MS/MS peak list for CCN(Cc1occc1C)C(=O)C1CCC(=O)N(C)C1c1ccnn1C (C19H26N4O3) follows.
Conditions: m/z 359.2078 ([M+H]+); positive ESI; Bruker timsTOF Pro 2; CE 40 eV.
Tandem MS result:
tall (>30%) at m/z 95.0501 [C6H7O+].
medium (5-30%) at m/z 147.0570 [C8H7N2O+]	175.0873 [C10H11N2O+]	189.0671 [C10H9N2O2+]	243.1137 [C14H15N2O2+].
short (<5%) at m/z 138.0923 [C8H12NO+]	163.0875 [C9H11N2O+]	271.1088.
CCS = 184.0
